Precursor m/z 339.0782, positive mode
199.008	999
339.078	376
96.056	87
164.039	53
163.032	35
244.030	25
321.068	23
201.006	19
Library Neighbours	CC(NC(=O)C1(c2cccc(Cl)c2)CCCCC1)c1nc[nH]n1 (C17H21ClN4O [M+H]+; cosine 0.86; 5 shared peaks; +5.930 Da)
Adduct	[M+H]+
Formula	C15H16Cl2N4O
Smiles	CC(NC(=O)C1(c2c(Cl)cccc2Cl)CCC1)c1nc[nH]n1
Instrument	Bruker timsTOF Pro 2
Collision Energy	20 eV
Ccs	172.7
